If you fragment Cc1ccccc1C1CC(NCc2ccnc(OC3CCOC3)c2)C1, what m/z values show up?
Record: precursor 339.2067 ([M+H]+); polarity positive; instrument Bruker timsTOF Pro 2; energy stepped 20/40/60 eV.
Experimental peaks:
77.038	38	C6H5+
79.054	35	C6H7+
91.054	149	C7H7+
103.054	47	C8H7+
105.070	456	C8H9+
115.055	162	C9H7+
117.070	218	C9H9+
125.071	58	C6H9N2O+
128.062	86	C10H8+
129.070	164	C10H9+
130.078	332	C10H10+
143.086	77	C11H11+
145.102	999	C11H13+
195.113	71	C10H15N2O2+
269.164	28	C17H21N2O+
339.207	357	C21H27N2O2+
